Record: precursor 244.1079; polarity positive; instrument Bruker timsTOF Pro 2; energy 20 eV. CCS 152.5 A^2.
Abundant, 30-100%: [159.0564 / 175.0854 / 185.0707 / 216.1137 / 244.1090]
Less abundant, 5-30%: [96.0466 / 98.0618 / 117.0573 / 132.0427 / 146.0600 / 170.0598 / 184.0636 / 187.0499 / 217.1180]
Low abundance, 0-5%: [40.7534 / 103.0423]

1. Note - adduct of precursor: [M+H-CH3OH]+
2. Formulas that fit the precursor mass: C14H17N3O3 (-0.6 ppm), C6H19ClFN7O2 (-1.6 ppm), C8H18N7O2P (+3.2 ppm), C12H22NO4P (-6.6 ppm); 17 CHNOPSFCl formulas within 10 ppm
3. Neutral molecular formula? C14H17N3O3
4. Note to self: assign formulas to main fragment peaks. 216.1137 C12H14N3O+; 185.0707 C11H9N2O+; 184.0636 C11H8N2O+; 175.0854 C10H11N2O+; 159.0564 C9H7N2O+
5. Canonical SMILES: COCc1nc2cc(NC3CCN(C)C3=O)ccc2o1
6. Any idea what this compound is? 3-{[2-(methoxymethyl)-1,3-benzoxazol-5-yl]amino}-1-methylpyrrolidin-2-one
